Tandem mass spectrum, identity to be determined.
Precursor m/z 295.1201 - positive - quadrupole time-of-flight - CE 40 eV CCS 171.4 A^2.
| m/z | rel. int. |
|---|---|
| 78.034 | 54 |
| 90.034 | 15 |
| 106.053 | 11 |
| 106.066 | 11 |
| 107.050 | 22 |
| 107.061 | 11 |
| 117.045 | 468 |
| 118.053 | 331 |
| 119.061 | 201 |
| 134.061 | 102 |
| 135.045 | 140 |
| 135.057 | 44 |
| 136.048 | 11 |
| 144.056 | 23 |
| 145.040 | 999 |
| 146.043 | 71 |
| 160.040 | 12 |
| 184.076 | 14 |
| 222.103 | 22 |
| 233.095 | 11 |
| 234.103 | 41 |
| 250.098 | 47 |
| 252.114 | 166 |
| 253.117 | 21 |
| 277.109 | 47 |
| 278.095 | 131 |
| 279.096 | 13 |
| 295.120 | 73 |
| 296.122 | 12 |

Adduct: [M+H]+
Formula: C16H14N4O2
Smiles: Cc1cc(NC(=O)c2ccc3nccn3c2)ccc1C(N)=O
Name: N-(4-carbamoyl-3-methylphenyl)imidazo[1,2-a]pyridine-6-carboxamide
